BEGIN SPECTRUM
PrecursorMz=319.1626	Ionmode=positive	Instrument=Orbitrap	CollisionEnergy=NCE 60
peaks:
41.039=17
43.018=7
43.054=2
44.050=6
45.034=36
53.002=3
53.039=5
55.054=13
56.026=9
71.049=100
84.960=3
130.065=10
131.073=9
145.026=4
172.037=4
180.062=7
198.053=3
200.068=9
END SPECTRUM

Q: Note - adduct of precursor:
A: [M+H]+
Q: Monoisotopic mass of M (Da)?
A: 318.1555
Q: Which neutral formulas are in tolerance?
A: C15H21F3N2O2 (-0.6 ppm), C18H20F2N2O (+3.0 ppm), C10H19FN8O3 (-3.4 ppm); 16 CHNOPSFCl formulas within 5 ppm
Q: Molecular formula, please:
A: C15H21F3N2O2
Q: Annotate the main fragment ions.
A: 200.068 C10H9F3N+; 180.062 C10H8F2N+; 71.049 C4H7O+; 56.026 C3H4O+; 55.054 C4H7+; 45.034 C2H5O+; 43.018 C2H3O+; 41.039 C3H5+
Q: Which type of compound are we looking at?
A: Trifluoromethylbenzenes
Q: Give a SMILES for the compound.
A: COCCCCC(=NOCCN)c1ccc(C(F)(F)F)cc1
Q: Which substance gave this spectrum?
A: fluvoxamine
